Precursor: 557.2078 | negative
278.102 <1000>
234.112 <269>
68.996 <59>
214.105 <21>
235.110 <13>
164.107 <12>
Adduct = [2M-H]-
Formula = C12H16F3NO3
Fragments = 234.112 C11H15F3NO-, 68.996 CF3-
Rdbe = 4
Name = 2-[(1-cyclopentyl-2,2,2-trifluoroethyl)carbamoyl]cyclopropane-1-carboxylic acid
Smiles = O=C(O)C1CC1C(=O)NC(C1CCCC1)C(F)(F)F
Instrument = Bruker timsTOF Pro 2
Collision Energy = stepped 20/40/60 eV
Ccs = 214.8
